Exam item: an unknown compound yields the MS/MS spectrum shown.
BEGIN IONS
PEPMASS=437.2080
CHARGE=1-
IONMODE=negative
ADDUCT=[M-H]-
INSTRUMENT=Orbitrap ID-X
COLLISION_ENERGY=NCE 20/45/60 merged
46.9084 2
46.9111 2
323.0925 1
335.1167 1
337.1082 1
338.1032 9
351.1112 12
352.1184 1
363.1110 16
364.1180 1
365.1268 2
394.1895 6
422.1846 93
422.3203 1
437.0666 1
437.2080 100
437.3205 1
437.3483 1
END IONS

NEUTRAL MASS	438.2168
FRAGMENTS	422.1846 C25H22N6O-, 363.1110 C22H13N5O-, 351.1112 C21H13N5O-
FORMULA	C26H26N6O
RDBE	17
GROUPS	methoxy, tertiary amine, aniline nitrogen, benzene ring, piperazine, imidazole
SMILES	c12ccc(N3CCN(C)CC3)cc1[nH]c(-c1ccc3nc(-c4ccc(OC)cc4)[nH]c3c1)n2
